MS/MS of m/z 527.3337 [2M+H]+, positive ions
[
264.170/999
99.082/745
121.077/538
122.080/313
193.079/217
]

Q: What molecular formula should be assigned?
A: C14H21N3O2
Q: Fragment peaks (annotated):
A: 264.170 C14H22N3O2+; 121.077 C7H9N2+; 99.082 C6H11O+
Q: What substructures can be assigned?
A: amide; imidazole
Q: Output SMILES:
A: CC1(C(=O)NC2CCc3[nH]cnc3C2)CCCOC1
Q: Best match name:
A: 3-methyl-N-(4,5,6,7-tetrahydro-1H-1,3-benzodiazol-5-yl)oxane-3-carboxamide
Q: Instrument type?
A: Bruker timsTOF Pro 2
Q: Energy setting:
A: 60 eV
Q: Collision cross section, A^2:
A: 229.8
